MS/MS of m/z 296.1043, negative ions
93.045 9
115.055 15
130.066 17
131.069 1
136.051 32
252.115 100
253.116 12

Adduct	[M-H]-
Formula	C16H15N3O3
Neutral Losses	CO2 (carbon dioxide) to 252.115
Smiles	Cc1cc(C(=O)NC2CC(C(=O)O)c3ccccc32)ncn1
Instrument	Bruker timsTOF Pro 2
Collision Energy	stepped 20/40/60 eV
Ccs	183.6
